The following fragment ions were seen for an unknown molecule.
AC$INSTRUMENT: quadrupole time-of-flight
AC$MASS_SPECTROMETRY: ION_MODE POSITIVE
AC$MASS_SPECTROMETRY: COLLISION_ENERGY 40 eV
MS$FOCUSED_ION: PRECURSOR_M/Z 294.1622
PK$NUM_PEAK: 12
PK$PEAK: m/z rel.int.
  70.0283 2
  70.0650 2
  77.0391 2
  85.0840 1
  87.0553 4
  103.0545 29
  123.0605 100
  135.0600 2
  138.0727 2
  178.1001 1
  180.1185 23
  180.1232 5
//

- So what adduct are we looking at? [M+H]+
- Molecular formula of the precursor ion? C15H21FN3O2+
- Assign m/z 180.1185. C11H15FN+
- Diagnostic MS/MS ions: 77.0391 = phenyl
- Assigned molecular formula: C15H20FN3O2
- Degree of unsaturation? 7
- Enter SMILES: CC(NC(N)=O)C(=O)N(CCc1cccc(F)c1)C1CC1
- What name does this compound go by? 2-(carbamoylamino)-N-cyclopropyl-N-[2-(3-fluorophenyl)ethyl]propanamide
